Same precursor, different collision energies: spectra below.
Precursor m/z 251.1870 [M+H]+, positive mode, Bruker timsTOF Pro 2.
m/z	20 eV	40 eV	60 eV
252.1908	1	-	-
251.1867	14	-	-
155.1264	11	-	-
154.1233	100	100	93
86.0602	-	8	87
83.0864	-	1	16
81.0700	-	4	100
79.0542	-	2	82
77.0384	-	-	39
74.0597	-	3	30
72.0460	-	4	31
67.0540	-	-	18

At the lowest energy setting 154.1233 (C9H16NO+) is the base peak; at the highest, 81.0700 (C6H9+) is.
Fragments: 154.1233 C9H16NO+; 86.0602 C4H8NO+; 83.0864 C6H11+; 81.0700 C6H9+; 79.0542 C6H7+; 77.0384 C6H5+; 74.0597 C3H8NO+; 72.0460 C3H6NO+
Formula: C13H22N4O
Smiles: Cc1nnc(CN2CCOC3CCCCC32)n1C
